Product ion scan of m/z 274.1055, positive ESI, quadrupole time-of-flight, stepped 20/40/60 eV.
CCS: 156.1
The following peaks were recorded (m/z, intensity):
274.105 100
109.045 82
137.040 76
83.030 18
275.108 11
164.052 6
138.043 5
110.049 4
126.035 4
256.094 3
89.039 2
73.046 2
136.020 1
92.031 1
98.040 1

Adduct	[M+H]+
Neutral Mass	273.0977
Precursor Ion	C13H15F3NO2+
Neutral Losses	H2O (water) to 256.094
Diagnostic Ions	109.045 = fluorobenzyl
Formula	C13H14F3NO2
Groups	amide, alcohol, benzene ring, pyrrolidine, aryl fluoride
Smiles	c1(C(=O)N2CCC(O)(C(F)F)C2)cccc(F)c1C
